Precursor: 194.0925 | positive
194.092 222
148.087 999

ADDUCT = [M+H]+
FORMULA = C9H11N3O2
FRAGMENTS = 148.087 C8H10N3+
SMILES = O=C(O)C1CCCN1c1ncccn1
INSTRUMENT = Orbitrap ID-X
COLLISION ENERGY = NCE 20%
